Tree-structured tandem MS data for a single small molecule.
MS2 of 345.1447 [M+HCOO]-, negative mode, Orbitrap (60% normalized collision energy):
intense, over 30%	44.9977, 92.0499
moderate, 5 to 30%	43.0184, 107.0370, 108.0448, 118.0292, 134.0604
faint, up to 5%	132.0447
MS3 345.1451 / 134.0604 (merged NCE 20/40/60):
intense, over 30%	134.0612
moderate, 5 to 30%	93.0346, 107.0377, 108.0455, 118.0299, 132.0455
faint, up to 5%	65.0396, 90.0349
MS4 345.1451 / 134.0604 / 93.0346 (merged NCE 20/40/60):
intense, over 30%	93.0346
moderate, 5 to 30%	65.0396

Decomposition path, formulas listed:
C18H21N2O5-, minus C10H13NO4 gives C8H8NO-, minus C2H3N gives C6H5O-
{"formula": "C17H20N2O3", "smiles": "CCOCCOc1ccccc1NC(=O)Nc1ccccc1"}
